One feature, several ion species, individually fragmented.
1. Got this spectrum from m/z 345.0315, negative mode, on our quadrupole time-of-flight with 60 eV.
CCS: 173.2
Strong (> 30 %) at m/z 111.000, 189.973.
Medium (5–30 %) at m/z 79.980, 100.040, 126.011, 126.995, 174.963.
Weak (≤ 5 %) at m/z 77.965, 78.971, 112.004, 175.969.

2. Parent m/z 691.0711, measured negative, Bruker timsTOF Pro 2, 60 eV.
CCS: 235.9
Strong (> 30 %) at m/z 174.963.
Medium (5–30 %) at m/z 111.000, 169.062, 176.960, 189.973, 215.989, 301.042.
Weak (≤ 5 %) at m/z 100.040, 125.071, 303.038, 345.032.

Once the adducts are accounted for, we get 346.0388 from 345.0315 as [M-H]-; 346.0392 from 691.0711 as [2M-H]-.
1. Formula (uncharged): C13H15ClN2O5S
2. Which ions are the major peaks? from the [M-H]- precursor, 189.973 C6H5ClNO2S-, 174.963 C6H4ClO2S-, 111.000 C6H4Cl-, 100.040 C4H6NO2-, 79.980 H2NO2S-
3. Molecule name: 1-[2-(4-chlorobenzenesulfonamido)propanamido]cyclopropane-1-carboxylic acid
4. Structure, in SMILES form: CC(NS(=O)(=O)c1ccc(Cl)cc1)C(=O)NC1(C(=O)O)CC1
